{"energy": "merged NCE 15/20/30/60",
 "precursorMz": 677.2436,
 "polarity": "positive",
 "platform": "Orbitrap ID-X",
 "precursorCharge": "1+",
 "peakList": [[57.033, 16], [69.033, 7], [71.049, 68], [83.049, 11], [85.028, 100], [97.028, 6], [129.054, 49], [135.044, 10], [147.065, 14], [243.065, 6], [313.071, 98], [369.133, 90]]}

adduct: [M+H]+
formula: C33H40O15
groups: phenol; alcohol; methoxy; glycoside; benzene ring; prenyl
name: Sagittatoside A
smiles: COc1ccc(-c2oc3c(CC=C(C)C)c(O)cc(O)c3c(=O)c2OC2OC(C)C(O)C(O)C2OC2OC(CO)C(O)C(O)C2O)cc1
reported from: Epimedium sagittatum, Epimedium grandiflorum and 1 more
